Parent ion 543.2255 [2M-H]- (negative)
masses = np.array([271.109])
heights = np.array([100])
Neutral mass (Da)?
272.1161
What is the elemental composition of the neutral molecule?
C15H16N2O3
Which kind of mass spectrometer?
Bruker timsTOF Pro 2
Collision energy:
20 eV
Collision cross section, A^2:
227.1
